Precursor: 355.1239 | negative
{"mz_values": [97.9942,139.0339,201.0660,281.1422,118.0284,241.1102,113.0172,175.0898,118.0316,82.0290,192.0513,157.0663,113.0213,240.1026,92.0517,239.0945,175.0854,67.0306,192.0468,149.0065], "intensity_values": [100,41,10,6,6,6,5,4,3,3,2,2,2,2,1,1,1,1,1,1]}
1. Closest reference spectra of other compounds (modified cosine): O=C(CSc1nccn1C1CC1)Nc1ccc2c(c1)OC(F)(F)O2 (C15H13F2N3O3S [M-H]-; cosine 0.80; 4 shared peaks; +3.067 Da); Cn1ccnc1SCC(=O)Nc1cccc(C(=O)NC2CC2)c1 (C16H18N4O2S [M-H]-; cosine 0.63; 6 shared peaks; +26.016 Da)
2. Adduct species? [M-H]-
3. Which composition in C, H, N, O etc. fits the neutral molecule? C18H20N4O2S
4. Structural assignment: O=C(CSc1nccn1C1CC1)Nc1cccc(C(=O)NC2CC2)c1
5. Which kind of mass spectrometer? Bruker timsTOF Pro 2
6. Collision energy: 40 eV
7. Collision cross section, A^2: 188.6
